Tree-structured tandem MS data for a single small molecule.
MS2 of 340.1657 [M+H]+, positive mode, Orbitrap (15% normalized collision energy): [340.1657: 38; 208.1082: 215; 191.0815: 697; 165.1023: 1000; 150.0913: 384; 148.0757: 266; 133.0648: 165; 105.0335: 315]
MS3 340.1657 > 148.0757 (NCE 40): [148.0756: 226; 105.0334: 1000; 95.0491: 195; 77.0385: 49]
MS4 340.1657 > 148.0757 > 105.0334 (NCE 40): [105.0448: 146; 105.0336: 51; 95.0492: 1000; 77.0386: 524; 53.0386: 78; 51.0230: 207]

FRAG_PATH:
C19H22N3O3+ -(C10H12N2O2)-> C9H10NO+ -(C2H5N)-> C7H5O+
- Empirical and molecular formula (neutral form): C19H21N3O3
- Inferred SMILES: O=C(NCCNC(=O)c1ccccc1)NC1c2ccccc2CC1O
